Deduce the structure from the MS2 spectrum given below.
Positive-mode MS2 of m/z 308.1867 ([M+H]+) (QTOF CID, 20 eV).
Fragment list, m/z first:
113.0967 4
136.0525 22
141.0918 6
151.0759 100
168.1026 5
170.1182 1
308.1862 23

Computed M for [M+H]+: 308.1867 - 1.0073 = 307.1794
Within 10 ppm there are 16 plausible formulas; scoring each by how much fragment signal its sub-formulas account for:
C17H25NO4 +3.5 ppm, 100%
C11H26N5O3P +6.8 ppm, 27%
C12H23F2N5O2 -8.3 ppm, 27%
C10H22FN7O3 +8.5 ppm, 27%
Note: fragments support C17H25NO4 best. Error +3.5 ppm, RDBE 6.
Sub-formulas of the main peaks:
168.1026 C9H14NO2+, loss of C8H12O2
151.0759 C9H11O2+, loss of C8H15NO2
141.0918 C8H13O2+, loss of C9H13NO2
136.0525 C8H8O2+, loss of C9H18NO2
113.0967 C7H13O+, loss of C10H13NO3
Parts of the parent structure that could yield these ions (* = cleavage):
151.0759 *Cc1cccc(OC)c1OC
141.0918 *C(=O)C1CCCOC1CC
136.0525 *c1cccc(OC)c1OC
113.0967 *C1CCCOC1CC
Note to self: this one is CCC1OCCCC1C(=O)NCc1cccc(OC)c1OC, C17H25NO4.
